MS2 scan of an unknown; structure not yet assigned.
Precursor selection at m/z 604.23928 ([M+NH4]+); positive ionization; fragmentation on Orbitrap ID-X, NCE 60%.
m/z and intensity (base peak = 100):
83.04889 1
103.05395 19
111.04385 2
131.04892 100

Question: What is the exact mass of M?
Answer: 586.2050
Question: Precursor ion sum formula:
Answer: C30H38NO12+
Question: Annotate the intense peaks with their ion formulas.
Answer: 131.04892 C9H7O+; 103.05395 C8H7+
Question: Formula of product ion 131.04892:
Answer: C9H7O+
Question: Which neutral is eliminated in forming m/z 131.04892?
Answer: C21H31NO11
Question: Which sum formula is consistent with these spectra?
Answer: C30H34O12
Question: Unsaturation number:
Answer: 14
Question: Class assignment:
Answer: Cinnamic acids and derivatives / Cinnamic acid esters
Question: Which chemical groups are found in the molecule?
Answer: ester, alcohol, glycoside, benzene ring
Question: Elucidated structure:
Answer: CC1OC(OCC2OC(OC(=O)C=Cc3ccccc3)C(O)C(O)C2O)C(OC(=O)C=Cc2ccccc2)C(O)C1O
